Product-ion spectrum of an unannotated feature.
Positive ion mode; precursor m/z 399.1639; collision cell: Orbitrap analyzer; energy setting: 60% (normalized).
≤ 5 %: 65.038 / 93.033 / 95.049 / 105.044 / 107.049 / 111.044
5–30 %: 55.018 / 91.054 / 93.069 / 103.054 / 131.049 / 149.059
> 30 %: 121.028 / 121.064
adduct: [M+H]+
formula: C18H21F3N4O3
smiles: FC(F)(F)c1nn(C2CCN(C(=O)c3ccccc3OCC)CC2)c(=O)n1C
